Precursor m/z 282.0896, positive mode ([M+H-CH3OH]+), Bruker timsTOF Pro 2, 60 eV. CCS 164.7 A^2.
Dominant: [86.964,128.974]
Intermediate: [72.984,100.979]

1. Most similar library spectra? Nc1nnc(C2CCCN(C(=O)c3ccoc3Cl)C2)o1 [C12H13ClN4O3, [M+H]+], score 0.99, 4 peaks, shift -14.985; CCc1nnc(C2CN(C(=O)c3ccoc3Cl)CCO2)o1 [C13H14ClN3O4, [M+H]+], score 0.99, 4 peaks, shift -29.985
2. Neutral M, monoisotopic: 313.1081
3. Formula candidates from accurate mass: C16H15F4NO (-1.4 ppm), C15H20ClNO4 (+1.4 ppm), C21H15NO2 (-5.6 ppm); 45 CHNOPSFCl formulas within 10 ppm
4. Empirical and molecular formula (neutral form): C15H20ClNO4
5. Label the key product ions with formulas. 128.974 C5H2ClO2+, 100.979 C4H2ClO+, 72.984 C3H2Cl+
6. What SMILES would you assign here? COC1CCCC1C1COCCN1C(=O)c1ccoc1Cl
